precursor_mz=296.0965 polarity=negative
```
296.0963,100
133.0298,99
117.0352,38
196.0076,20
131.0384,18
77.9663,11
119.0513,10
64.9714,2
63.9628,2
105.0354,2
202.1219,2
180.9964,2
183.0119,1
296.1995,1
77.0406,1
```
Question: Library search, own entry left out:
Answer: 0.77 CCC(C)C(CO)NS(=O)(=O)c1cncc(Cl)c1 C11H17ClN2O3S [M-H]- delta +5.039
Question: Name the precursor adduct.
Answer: [M-H]-
Question: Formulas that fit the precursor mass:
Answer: C14H19NO4S (+1.0 ppm), C11H20FNO5S (-2.8 ppm), C9H20ClN5O2S (+3.9 ppm), C8H20N5O3PS (+4.5 ppm), C14H20ClN3S (-9.7 ppm); 32 CHNOPSFCl formulas within 10 ppm
Question: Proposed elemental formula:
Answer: C14H19NO4S
Question: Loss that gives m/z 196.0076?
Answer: C6H12O
Question: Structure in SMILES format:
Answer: CC(C)CC(CO)NS(=O)(=O)c1cc2ccccc2o1
Question: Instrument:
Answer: Bruker timsTOF Pro 2
Question: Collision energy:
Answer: 20/40/60 eV combined
Question: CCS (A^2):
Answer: 167.1
